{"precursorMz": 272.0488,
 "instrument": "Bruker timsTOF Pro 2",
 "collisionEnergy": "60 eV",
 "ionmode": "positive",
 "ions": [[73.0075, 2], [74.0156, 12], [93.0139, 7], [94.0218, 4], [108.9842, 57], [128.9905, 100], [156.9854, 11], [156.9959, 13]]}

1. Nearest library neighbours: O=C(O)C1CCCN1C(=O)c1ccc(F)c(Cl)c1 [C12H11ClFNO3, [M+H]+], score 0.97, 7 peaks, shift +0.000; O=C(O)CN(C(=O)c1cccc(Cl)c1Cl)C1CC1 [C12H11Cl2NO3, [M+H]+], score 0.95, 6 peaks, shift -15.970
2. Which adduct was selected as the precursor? [M+H]+
3. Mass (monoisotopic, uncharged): 271.0411
4. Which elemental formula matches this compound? C12H11ClFNO3
5. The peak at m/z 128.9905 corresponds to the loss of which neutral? C6H9NO3
6. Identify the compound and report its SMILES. O=C(O)CN(C(=O)c1cccc(F)c1Cl)C1CC1
7. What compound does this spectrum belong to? 2-[1-(2-chloro-3-fluorophenyl)-N-cyclopropylformamido]acetic acid
